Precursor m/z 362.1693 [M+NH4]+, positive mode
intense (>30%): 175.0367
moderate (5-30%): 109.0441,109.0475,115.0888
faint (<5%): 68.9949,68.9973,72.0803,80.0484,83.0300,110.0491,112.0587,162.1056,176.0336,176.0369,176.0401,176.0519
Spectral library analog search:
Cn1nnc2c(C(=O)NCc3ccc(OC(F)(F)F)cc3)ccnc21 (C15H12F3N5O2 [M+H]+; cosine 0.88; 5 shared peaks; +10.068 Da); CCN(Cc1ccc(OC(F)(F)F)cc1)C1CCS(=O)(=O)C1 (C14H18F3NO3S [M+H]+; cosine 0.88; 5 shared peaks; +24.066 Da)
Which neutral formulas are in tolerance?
C16H19F3N2O3 (+2.0 ppm), C21H25ClS (-3.1 ppm), C13H20N4O7 (+6.6 ppm); 72 CHNOPSFCl formulas within 10 ppm
Q: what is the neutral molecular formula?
C16H19F3N2O3
Give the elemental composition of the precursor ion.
C16H23F3N3O3+
Which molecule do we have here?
6-methyl-1-{2-[4-(trifluoromethoxy)phenyl]acetyl}piperidine-3-carboxamide
Resolved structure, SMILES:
CC1CCC(C(N)=O)CN1C(=O)Cc1ccc(OC(F)(F)F)cc1
Instrument:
Bruker timsTOF Pro 2
Energy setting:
60 eV
Collision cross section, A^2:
184.8
